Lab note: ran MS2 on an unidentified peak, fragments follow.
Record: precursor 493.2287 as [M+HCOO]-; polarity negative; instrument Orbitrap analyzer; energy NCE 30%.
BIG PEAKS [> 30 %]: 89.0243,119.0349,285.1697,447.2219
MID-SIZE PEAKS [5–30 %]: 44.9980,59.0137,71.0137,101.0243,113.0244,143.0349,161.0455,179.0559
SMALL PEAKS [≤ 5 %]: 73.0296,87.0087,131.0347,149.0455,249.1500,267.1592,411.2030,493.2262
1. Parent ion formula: C22H37O12-
2. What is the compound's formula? C21H36O10
3. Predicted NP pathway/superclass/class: Terpenoids; Sesquiterpenoids; Guaiane sesquiterpenoids
4. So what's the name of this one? Atractyloside A
5. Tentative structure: CC(C)(OC1OC(CO)C(O)C(O)C1O)C1CCC(O)(CO)C2CC(=O)C(C)(O)C2C1
6. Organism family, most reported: Asteraceae
